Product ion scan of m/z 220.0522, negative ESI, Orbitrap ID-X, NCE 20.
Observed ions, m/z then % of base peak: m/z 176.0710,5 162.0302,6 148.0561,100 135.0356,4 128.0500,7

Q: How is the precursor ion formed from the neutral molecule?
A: [M-H]-
Q: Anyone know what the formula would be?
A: C10H8FN3O2
Q: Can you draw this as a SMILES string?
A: Cc1cc(F)cc(-n2cc(C(=O)O)nn2)c1
